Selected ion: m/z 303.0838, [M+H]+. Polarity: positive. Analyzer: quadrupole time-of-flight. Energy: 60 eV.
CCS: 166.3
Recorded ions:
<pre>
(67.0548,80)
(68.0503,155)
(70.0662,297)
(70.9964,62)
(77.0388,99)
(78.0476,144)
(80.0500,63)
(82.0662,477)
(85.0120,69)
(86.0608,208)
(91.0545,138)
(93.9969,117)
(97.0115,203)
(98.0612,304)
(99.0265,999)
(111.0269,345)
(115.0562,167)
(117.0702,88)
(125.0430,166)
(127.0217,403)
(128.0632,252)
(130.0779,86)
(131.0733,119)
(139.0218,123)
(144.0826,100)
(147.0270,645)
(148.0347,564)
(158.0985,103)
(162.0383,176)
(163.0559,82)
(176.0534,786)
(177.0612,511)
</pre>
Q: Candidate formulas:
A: C20H14OS (0.0 ppm), C12H18N2O3S2 (+2.1 ppm), C15H9F3N4 (-4.7 ppm); 57 CHNOPSFCl formulas within 10 ppm
Q: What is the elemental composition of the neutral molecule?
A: C12H18N2O3S2
Q: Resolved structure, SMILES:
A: N(C)C(=O)C1CCN(S(=O)(=O)c2cc(C)c(C)s2)C1
